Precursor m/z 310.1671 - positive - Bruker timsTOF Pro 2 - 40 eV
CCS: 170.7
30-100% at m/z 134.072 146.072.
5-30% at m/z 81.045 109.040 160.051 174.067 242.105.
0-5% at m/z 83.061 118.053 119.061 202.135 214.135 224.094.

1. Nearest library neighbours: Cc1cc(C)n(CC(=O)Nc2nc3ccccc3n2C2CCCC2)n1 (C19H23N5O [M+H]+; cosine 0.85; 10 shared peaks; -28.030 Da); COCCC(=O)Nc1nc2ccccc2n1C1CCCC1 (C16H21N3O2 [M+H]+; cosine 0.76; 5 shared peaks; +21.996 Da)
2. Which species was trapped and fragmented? [M+H]+
3. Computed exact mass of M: 309.1590
4. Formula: C17H19N5O
5. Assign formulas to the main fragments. 242.105 C12H12N5O+, 174.067 C9H8N3O+, 160.051 C8H6N3O+, 146.072 C8H8N3+, 134.072 C7H8N3+, 109.040 C5H5N2O+, 81.045 C4H5N2+
6. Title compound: N-(1-cyclopentyl-1H-1,3-benzodiazol-2-yl)-2-(1H-pyrazol-1-yl)acetamide
7. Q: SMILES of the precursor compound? O=C(Cn1cccn1)Nc1nc2ccccc2n1C1CCCC1
